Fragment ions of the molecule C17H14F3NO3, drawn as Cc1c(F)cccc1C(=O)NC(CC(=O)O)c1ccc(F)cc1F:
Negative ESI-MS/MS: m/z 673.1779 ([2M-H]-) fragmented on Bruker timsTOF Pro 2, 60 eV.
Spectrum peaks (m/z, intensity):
{[137.041,38], [152.052,100], [274.068,4]}
